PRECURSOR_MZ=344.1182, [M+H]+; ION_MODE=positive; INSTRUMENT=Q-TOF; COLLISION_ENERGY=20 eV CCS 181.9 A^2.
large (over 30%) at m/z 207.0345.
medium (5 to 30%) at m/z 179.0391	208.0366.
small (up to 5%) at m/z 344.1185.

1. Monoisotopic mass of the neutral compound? 343.1103
2. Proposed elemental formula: C16H17N5O2S
3. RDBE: 11
4. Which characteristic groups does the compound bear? amide; thioether; benzene ring; imidazole; pyrimidine
5. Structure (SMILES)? CCOc1ccccc1NC(=O)C(C)Sc1ncnc2[nH]cnc12
6. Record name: N-(2-ethoxyphenyl)-2-(9H-purin-6-ylsulfanyl)propanamide
